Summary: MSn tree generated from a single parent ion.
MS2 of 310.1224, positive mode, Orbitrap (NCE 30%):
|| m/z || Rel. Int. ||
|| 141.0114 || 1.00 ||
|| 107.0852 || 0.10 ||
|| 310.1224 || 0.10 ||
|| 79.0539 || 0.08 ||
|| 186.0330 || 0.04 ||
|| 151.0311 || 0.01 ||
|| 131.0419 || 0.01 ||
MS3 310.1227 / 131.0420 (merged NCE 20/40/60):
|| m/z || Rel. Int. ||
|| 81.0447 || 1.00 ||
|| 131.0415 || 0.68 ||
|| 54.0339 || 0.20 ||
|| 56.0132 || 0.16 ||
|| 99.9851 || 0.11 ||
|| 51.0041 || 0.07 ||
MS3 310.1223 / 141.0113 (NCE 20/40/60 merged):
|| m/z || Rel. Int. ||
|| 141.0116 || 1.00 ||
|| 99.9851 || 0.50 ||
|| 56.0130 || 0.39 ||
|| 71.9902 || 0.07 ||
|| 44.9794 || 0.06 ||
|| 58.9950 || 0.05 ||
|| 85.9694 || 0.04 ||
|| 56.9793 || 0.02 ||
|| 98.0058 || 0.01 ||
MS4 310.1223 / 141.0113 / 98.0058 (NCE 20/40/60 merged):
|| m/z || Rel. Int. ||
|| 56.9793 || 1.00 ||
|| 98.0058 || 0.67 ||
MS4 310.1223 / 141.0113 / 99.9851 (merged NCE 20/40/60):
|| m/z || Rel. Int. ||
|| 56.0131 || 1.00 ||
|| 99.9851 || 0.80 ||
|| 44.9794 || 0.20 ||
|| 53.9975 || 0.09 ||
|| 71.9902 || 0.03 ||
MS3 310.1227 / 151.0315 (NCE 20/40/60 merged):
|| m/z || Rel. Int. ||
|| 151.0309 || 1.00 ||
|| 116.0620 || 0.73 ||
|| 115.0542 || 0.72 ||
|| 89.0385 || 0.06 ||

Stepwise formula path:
C14H20N3O3S+, minus C9H15NO2 gives C5H5N2OS+, minus CHNO gives C4H4NS+
C14H20N3O3S+, minus C9H15NO2 gives C5H5N2OS+, minus C2H3N gives C3H2NOS+
Q: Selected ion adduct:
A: [M+H]+
Q: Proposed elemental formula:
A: C14H19N3O3S
Q: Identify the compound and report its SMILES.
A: Cc1ncc(NC(=O)C(=O)NC2CC3CC(CO)CC32)s1
